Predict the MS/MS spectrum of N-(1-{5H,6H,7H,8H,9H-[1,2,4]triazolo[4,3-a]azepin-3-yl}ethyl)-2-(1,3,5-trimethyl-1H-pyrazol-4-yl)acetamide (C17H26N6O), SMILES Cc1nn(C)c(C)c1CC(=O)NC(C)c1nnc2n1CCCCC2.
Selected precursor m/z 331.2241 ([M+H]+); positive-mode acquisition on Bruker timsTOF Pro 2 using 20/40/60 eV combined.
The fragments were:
strong (>30%): 123.092 138.103 164.119 181.146 331.224
medium (5-30%): 96.055 122.072
